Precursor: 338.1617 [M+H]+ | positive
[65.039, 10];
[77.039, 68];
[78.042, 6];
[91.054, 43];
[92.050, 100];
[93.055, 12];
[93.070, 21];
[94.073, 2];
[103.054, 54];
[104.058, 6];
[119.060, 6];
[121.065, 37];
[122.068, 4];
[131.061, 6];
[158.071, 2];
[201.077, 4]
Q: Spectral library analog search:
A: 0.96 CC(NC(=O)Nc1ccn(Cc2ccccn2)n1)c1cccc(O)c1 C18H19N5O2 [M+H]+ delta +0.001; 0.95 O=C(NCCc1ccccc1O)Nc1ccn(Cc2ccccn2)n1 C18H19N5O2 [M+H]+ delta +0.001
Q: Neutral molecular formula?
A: C18H19N5O2
Q: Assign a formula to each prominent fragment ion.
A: 103.054 C8H7+, 92.050 C6H6N+, 77.039 C6H5+
Q: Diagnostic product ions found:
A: 91.054 = benzyl/tropylium, 77.039 = phenyl
Q: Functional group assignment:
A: phenol; urea; benzene ring; pyridine; pyrazole
Q: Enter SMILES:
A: CC(NC(=O)Nc1cnn(Cc2ccccn2)c1)c1cccc(O)c1
Q: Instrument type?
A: Bruker timsTOF Pro 2
Q: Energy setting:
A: 60 eV
Q: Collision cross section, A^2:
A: 183.1
